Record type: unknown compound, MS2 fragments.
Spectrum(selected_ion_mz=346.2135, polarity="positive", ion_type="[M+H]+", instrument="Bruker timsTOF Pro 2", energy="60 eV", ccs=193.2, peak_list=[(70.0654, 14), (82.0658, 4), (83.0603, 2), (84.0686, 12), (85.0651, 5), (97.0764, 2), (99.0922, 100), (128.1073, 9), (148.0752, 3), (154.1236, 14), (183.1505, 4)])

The [M+H]+ assignment implies a neutral mass of 346.2135 - 1.0073 = 345.2062 Da.
Searched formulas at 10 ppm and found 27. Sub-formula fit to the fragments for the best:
C12H27N9OS +0.9 ppm, 100%
C19H27N3O3 +2.8 ppm, 100%
C17H24FN7 -4.3 ppm, 100%
C13H28N7O2P +5.8 ppm, 100%
C12H24FN9O2 +7.3 ppm, 100%
Fragments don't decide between C19H27N3O3 and C17H24FN7 here. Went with C19H27N3O3 (+2.8 ppm, RDBE 8).
Observed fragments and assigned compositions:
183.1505 C10H19N2O+, loss of C9H9NO2
154.1236 C9H16NO+, loss of C10H12N2O2
128.1073 C7H14NO+, loss of C12H14N2O2
99.0922 C5H11N2+, loss of C14H17NO3
85.0651 C5H9O+, loss of C14H19N3O2
84.0686 C4H8N2+, loss of C15H20NO3
70.0654 C4H8N+, loss of C15H20N2O3
So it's CCCCC(=O)N1CCN(CC(=O)N2CCOc3ccccc32)CC1, which fits C19H27N3O3.
